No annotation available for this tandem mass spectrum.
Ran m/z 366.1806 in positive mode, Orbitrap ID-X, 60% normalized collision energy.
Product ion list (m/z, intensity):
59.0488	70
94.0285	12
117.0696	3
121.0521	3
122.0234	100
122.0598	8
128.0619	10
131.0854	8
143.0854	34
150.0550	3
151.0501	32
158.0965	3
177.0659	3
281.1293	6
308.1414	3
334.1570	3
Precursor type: [M+H]+
Molecular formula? C21H23N3O3
2D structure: COCCOc1cc(C(=O)N2CCC(C#N)(c3ccccc3)CC2)ccn1
